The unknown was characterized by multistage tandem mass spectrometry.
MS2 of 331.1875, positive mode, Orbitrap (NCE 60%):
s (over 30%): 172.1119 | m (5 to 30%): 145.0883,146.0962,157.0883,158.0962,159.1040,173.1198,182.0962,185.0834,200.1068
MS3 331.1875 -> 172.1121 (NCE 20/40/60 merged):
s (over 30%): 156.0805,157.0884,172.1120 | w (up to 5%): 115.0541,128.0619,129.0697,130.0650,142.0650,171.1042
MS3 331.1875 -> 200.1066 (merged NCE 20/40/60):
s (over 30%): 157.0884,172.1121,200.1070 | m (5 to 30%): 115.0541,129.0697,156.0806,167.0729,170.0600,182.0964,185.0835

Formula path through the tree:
C16H23N6O2+ -(C4H9N5O2)-> C12H14N+
C16H23N6O2+ -(C3H9N5O)-> C13H14NO+
1. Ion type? [M+H]+
2. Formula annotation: C16H22N6O2
3. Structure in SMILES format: C1(Nc2nnn(C)n2)CCCN(C(=O)OC)c2c(C)cc(C)cc21
